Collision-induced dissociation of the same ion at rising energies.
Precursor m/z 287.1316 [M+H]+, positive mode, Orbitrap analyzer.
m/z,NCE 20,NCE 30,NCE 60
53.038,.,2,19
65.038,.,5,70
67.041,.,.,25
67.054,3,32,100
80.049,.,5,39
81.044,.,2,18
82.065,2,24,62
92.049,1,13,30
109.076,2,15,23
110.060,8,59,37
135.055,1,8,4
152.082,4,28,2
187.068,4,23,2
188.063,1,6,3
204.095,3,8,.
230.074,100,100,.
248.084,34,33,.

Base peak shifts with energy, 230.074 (C9H10F2N3O2+) first, then 67.054 (C5H7+) at the top of the ramp.
Formula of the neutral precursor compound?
C12H16F2N4O2
2D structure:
C(F)(F)c1nc(C2CCN(C(=O)NC3CC3)CC2)no1
